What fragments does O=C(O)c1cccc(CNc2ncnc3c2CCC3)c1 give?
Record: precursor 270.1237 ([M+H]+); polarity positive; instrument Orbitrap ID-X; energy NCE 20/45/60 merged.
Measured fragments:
30-100%: 135.0436 270.1237. 5-30%: 79.0538 95.0487 107.0488. 0-5%: 89.0382 91.0538 136.0865 144.0440.
